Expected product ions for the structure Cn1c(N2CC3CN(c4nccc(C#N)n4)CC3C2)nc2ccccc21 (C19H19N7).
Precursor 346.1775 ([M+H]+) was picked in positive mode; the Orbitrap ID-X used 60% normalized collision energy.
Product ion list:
strong (>30%): 118.0412 147.0663 160.0867 346.1767
medium (5-30%): 119.0602 132.0680 133.0507 133.0758 146.0711 147.0791 186.1024 198.1023 199.0977 212.1182
